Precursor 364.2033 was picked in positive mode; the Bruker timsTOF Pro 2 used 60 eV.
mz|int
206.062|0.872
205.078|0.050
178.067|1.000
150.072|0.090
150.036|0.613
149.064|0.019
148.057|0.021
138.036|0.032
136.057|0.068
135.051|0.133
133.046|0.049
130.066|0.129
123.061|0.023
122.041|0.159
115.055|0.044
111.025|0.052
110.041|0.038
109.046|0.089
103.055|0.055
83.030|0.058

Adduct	[M+H]+
Precursor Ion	C19H27FN3O3+
Formula	C19H26FN3O3
Groups	amide, lactam, alcohol, tertiary amine, benzene ring, piperazine, aryl fluoride
Smiles	CCC(O)CN1CCN(C(=O)c2cc(N3CCCC3=O)ccc2F)CC1
